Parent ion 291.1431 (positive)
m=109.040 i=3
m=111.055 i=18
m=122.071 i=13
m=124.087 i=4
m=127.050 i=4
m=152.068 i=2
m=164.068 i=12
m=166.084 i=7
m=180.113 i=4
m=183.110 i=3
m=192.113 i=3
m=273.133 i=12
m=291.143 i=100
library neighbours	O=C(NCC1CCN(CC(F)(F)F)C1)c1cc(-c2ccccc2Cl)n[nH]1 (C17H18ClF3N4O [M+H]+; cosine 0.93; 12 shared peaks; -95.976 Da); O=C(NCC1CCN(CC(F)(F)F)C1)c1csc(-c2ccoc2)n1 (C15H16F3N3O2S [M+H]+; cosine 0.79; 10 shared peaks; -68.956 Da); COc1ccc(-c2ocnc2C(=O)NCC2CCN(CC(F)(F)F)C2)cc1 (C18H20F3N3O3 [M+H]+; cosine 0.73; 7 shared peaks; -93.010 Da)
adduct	[M+H]+
formula	C12H17F3N4O
smiles	Cc1cc(C(=O)NCC2CCN(CC(F)(F)F)C2)n[nH]1
instrument	Orbitrap ID-X
collision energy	NCE 20%
